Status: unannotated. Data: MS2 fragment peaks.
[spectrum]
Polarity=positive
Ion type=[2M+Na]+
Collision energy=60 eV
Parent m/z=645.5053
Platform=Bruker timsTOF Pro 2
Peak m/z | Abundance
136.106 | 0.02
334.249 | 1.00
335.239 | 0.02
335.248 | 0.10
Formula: C17H33N3O2
Smiles: CNC(CC(C)(C)C)C(=O)NC(C(=O)N1CCCC1)C(C)C
